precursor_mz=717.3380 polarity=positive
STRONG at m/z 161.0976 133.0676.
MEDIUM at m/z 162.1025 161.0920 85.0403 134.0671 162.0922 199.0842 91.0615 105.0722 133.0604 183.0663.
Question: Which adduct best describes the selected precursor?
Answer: [2M+H]+
Question: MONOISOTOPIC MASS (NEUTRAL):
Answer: 358.1641
Question: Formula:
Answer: C18H22N4O4
Question: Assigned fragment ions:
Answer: 199.0842 C7H11N4O3+; 183.0663 C10H7N4+; 162.0922 C10H12NO+; 161.0976 C11H13O+
Question: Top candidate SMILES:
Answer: C1(O)COCC1n1cc(C(=O)NC2(c3cccc(OC)c3)CCC2)nn1
Question: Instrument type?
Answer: Bruker timsTOF Pro 2
Question: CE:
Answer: 60 eV
Question: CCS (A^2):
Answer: 260.3
